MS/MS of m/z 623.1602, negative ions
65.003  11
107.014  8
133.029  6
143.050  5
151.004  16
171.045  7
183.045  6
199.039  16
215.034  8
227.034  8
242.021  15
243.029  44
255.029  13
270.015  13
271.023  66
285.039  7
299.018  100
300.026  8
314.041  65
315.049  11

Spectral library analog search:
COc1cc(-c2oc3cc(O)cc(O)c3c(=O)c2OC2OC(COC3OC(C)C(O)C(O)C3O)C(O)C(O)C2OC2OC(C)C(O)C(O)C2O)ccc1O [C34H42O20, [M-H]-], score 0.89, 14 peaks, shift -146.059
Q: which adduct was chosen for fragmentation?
[M-H]-
What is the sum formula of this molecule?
C28H32O16
What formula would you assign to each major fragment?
314.041 C16H10O7-, 299.018 C15H7O7-, 271.023 C14H7O6-
Which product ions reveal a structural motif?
151.004 = flavonoid A-ring RDA ion (1,3A-)
From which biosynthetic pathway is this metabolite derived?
Shikimates and Phenylpropanoids; Flavonoids
Identify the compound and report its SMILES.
COc1cc(-c2oc3cc(O)cc(O)c3c(=O)c2OC2OC(CO)C(O)C(O)C2OC2OC(C)C(O)C(O)C2O)ccc1O
What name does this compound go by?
Isorhamnetin 3-neohesperidoside
Instrument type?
Orbitrap ID-X, MSn scans merged into one pseudo-MS2
CE:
stepped or merged NCE 20/40/45/60
